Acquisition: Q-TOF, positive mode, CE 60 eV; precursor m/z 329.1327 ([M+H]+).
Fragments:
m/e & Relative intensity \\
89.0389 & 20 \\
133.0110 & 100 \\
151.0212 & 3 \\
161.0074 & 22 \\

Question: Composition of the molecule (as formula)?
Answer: C18H20N2O2S
Question: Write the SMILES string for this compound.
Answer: C1C(C(=O)N2CCCC2)CCN1C(=O)c1cccc2ccsc12
